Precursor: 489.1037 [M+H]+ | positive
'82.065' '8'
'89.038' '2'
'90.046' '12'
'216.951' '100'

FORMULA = C23H25IN2O2
FRAGMENTS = 216.951 C7H6I+, 90.046 C7H6+, 82.065 C5H8N+
NAME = mAChR-IN-1
SMILES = O=C1CCC(c2ccccc2)(C2CCN(Cc3ccc(I)cc3)CC2)C(=O)N1
INSTRUMENT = Orbitrap ID-X
COLLISION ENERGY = 60% (normalized)
